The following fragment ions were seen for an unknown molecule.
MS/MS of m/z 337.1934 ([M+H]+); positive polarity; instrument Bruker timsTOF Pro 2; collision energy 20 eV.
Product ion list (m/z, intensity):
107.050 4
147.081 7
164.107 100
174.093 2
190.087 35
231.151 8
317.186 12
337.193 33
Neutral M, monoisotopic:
336.1849
Q: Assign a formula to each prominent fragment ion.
317.186 C18H25N2O3+, 231.151 C11H20FN2O2+, 190.087 C11H12NO2+, 164.107 C10H14NO+, 107.050 C7H7O+
How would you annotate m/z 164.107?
C10H14NO+
Name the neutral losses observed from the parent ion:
FH (hydrogen fluoride) to 317.186
Neutral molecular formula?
C18H25FN2O3
Identify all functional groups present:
urea; benzene ring
2D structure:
CC1CN(C(=O)NCC2(CF)CCOCC2)Cc2ccccc2O1
Name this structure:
N-{[4-(fluoromethyl)oxan-4-yl]methyl}-2-methyl-2,3,4,5-tetrahydro-1,4-benzoxazepine-4-carboxamide
